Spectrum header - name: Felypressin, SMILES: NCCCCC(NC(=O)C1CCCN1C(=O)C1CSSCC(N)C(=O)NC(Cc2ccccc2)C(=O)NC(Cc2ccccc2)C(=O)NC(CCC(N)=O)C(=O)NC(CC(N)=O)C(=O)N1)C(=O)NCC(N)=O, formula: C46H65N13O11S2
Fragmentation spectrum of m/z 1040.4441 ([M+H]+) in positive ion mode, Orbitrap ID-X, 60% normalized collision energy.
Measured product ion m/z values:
strong (>30%): 70.065 [C4H8N+] 84.080 120.080 [C8H10N+]
medium (5-30%): 84.044 103.054 129.102 131.994 279.060
